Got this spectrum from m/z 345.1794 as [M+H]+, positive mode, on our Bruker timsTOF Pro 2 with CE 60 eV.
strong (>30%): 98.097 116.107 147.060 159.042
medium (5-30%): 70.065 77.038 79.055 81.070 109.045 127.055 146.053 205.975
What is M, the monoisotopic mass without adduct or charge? 344.1712. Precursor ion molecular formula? C17H24F3N2O2+. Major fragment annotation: 159.042 C8H6F3+, 147.060 C10H8F+, 116.107 C6H14NO+, 109.045 C7H6F+, 98.097 C6H12N+, 81.070 C6H9+, 79.055 C6H7+, 70.065 C4H8N+. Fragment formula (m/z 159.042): C8H6F3+. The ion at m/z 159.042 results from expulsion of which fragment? C9H18N2O2. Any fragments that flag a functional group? 77.038 = phenyl. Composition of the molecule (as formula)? C17H23F3N2O2. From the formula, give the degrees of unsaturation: 6. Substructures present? alcohol, urea, benzene ring, piperidine, trifluoromethyl. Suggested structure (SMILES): CC(Cc1ccccc1C(F)(F)F)NC(=O)N1CCCC(CO)C1.
